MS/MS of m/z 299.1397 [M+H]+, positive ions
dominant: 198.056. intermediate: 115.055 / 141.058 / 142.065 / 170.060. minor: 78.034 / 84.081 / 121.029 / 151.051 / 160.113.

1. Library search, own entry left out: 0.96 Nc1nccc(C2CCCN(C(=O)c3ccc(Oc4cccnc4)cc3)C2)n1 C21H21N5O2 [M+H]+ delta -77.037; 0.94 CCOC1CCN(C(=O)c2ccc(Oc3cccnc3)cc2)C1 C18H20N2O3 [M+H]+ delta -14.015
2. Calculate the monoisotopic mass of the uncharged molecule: 298.1317
3. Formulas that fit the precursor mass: C17H18N2O3 (+2.3 ppm), C12H19ClN6O (+5.2 ppm), C12H27ClN2S2 (+6.7 ppm); 33 CHNOPSFCl formulas within 10 ppm
4. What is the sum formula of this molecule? C17H18N2O3
5. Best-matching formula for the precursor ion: C17H19N2O3+
6. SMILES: c1ccc(Oc2ccc(C(=O)N3CCCC3CO)cc2)cn1
7. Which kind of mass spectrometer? Bruker timsTOF Pro 2
8. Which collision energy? 40 eV
9. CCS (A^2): 175.8
